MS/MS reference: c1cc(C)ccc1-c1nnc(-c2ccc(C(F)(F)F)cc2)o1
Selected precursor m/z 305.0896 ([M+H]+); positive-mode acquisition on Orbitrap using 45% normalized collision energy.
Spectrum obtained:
strong (>30%): 119.049 262.084
medium (5-30%): 91.054 [C7H7+] 173.021 305.090
weak (<5%): 109.064 118.065 144.044 [C9H6NO+] 145.025 [C7H4F3+]
